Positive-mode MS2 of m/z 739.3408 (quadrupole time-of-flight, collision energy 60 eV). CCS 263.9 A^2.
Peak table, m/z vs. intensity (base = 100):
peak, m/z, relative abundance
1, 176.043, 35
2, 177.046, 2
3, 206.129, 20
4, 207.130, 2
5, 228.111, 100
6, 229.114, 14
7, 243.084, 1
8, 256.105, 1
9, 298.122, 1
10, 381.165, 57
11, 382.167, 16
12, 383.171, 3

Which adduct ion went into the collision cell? [2M+Na]+
So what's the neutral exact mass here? 358.1753
Formula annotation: C17H22N6O3
Functional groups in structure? amide, tertiary amine, pyrrolidine, pyrimidine
Connectivity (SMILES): CCc1cc(O)nc(CN2CCCC2c2nc(C(=O)NC3CC3)no2)n1
Annotated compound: N-cyclopropyl-5-{1-[(4-ethyl-6-hydroxypyrimidin-2-yl)methyl]pyrrolidin-2-yl}-1,2,4-oxadiazole-3-carboxamide
